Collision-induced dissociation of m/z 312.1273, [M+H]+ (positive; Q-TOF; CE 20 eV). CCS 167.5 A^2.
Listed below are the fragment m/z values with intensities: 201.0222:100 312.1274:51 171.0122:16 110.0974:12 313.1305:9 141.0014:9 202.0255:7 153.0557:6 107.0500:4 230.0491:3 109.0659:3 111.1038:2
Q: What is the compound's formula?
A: C15H21NO4S
Q: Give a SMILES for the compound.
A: C1CC(C2CC2)CN1S(=O)(=O)c1c(OC)cccc1OC
